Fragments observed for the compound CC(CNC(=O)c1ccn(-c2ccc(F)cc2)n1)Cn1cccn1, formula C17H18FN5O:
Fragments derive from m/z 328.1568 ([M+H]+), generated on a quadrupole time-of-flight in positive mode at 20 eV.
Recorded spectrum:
MZ | Height | Ion
123.0923 | 13 | 
189.0465 | 9 | C10H6FN2O+
218.0733 | 4 | C11H9FN3O+
260.1199 | 100 | C14H15FN3O+
328.1572 | 55 | C17H19FN5O+
